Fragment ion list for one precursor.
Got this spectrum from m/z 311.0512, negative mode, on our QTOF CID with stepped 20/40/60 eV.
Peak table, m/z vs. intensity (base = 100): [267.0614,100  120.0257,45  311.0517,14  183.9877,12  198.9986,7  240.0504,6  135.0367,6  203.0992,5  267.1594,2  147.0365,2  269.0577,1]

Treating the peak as [M-H]- leaves a neutral of 311.0512 + 1.0073 = 312.0585 Da.
Elemental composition C13H13FN2O4S (+1.5 ppm, RDBE 8), picked from 75 formulas within 10 ppm.
Can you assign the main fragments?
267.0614 C12H12FN2O2S-, loss of carbon dioxide (CO2)
240.0504 C11H11FNO2S-, loss of C2HNO2
198.9986 C7H4FN2O2S-, loss of C6H8O2
183.9877 C7H3FNO2S-, loss of C6H9NO2
120.0257 C7H3FN-, loss of C6H9NO4S
The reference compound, CC1(C(=O)O)CCN(S(=O)(=O)c2ccc(F)cc2C#N)C1, has the formula C13H13FN2O4S.
